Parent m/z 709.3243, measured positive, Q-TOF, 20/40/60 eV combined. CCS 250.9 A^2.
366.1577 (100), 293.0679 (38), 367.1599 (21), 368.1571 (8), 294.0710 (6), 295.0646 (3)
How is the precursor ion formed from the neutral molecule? [2M+Na]+. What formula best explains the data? C14H25N5O3S. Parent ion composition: C28H50N10NaO6S2+. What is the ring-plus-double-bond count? 5. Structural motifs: lactam, sulfonamide, pyrazole. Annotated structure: CCN(CC)S(=O)(=O)NC1CCCN(c2ccnn2CC)C1=O.
